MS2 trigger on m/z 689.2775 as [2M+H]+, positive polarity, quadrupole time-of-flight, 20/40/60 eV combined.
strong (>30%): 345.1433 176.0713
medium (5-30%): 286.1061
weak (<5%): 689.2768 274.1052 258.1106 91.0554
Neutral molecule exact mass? 344.1348. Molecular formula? C16H19F3N2O3. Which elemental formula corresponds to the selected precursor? C32H39F6N4O6+. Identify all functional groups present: amide; alcohol; benzene ring; piperidine; trifluoromethyl. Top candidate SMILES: CC(=O)NCc1ccc(C(=O)N2CCCC(O)(C(F)(F)F)C2)cc1.
